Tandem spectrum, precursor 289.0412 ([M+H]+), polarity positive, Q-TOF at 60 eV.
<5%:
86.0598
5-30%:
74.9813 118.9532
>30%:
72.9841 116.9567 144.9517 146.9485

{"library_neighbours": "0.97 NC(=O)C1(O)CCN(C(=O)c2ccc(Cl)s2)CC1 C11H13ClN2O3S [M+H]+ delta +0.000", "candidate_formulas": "C19H9ClO (-0.9 ppm), C11H13ClN2O3S (+1.3 ppm), C9H12N4O3S2 (-4.0 ppm), C9H18ClO4PS (-4.4 ppm), C11H7F3N2O4 (-6.5 ppm); 59 CHNOPSFCl formulas within 10 ppm", "formula": "C11H13ClN2O3S", "fragments": "144.9517 C5H2ClOS+, 116.9567 C4H2ClS+, 86.0598 C4H8NO+", "smiles": "CNC(=O)C1CN(C(=O)c2ccc(Cl)s2)CCO1"}
